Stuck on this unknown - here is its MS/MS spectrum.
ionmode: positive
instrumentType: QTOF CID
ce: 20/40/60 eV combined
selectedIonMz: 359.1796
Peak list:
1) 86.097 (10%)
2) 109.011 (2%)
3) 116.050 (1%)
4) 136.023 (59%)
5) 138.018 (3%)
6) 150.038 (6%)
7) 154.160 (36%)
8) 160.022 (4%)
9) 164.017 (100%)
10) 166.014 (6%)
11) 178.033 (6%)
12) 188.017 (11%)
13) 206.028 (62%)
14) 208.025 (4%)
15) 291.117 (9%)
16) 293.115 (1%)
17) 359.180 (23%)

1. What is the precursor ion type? [M+H]+
2. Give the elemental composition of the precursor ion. C20H27N2O2S+
3. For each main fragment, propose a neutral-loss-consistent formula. 291.117 C15H19N2O2S+; 206.028 C10H8NO2S+; 188.017 C10H6NOS+; 164.017 C8H6NOS+; 154.160 C10H20N+; 150.038 C8H8NS+; 136.023 C7H6NS+; 86.097 C5H12N+
4. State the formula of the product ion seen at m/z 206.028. C10H8NO2S+
5. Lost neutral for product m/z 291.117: C5H8
6. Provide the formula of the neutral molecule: C20H26N2O2S
7. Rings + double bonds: 9
8. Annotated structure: O=C1Nc2ccccc2SC1CC(=O)N(C1CCCC1)C1CCCC1
